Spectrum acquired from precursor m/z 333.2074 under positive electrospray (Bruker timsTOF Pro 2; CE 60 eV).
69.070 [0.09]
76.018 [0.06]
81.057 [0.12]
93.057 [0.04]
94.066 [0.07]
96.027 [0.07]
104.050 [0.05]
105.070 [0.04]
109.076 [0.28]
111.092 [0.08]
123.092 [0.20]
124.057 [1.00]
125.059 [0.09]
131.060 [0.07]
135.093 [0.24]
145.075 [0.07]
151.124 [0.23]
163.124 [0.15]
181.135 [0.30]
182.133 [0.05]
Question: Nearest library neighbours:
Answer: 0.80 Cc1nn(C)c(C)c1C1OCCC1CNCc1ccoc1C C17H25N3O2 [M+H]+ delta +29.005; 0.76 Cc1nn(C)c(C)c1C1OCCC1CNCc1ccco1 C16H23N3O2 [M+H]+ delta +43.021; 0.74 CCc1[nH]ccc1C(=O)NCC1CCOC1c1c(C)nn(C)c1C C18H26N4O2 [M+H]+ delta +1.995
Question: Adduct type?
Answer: [M+H]+
Question: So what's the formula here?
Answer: C18H25FN4O
Question: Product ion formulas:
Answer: 181.135 C10H17N2O+; 145.075 C9H9N2+; 131.060 C8H7N2+; 124.057 C7H7FN+; 123.092 C7H11N2+; 111.092 C6H11N2+; 109.076 C6H9N2+; 69.070 C5H9+
Question: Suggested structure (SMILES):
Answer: Cc1nn(C)c(C)c1C1OCCC1CNC(C)c1ccc(F)cn1
